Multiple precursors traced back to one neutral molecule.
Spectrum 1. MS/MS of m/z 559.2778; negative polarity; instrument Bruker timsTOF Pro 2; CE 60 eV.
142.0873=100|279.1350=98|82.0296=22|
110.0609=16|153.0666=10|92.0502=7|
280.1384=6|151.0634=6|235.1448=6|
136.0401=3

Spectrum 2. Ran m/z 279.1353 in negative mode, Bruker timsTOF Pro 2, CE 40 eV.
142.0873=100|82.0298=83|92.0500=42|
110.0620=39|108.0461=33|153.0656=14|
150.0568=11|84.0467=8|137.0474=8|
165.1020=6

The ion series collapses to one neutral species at 280.1425 from 559.2778 as [2M-H]-; 280.1426 from 279.1353 as [M-H]-.
Empirical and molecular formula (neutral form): C14H20N2O4
Formula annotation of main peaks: from the [M-H]- precursor, 142.0873 C7H12NO2-; 110.0620 C6H8NO-; 108.0461 C6H6NO-; 92.0500 C6H6N-; 82.0298 C4H4NO-
Identity: 2-{1-[3-(5-methyl-1,2-oxazol-3-yl)propanoyl]piperidin-4-yl}acetic acid
SMILES: Cc1cc(CCC(=O)N2CCC(CC(=O)O)CC2)no1
